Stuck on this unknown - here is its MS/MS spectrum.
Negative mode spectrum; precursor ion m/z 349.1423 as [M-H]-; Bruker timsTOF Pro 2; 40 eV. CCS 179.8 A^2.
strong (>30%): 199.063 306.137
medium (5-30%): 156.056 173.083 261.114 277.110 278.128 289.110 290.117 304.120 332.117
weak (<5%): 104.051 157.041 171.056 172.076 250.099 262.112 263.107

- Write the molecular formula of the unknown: C18H18N6O2
- Proposed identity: 4-[(carbamoylamino)methyl]-N-[3-(5-methyl-1H-1,2,4-triazol-3-yl)phenyl]benzamide
- Inferred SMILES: Cc1nc(-c2cccc(NC(=O)c3ccc(CNC(N)=O)cc3)c2)n[nH]1
